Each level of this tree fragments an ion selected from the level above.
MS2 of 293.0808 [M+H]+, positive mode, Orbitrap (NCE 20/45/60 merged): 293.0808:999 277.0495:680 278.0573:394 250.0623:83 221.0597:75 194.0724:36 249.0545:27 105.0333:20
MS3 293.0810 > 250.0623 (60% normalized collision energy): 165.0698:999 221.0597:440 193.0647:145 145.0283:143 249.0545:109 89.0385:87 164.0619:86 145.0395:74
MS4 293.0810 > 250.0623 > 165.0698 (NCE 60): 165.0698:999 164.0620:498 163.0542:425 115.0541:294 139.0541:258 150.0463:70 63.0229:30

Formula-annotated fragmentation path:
C18H13O4+ -(C2H3O)-> C16H10O3+
1. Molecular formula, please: C18H12O4
2. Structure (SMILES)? COc1c(-c2ccccc2)oc2c(ccc3occc32)c1=O
3. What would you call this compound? Karanjin
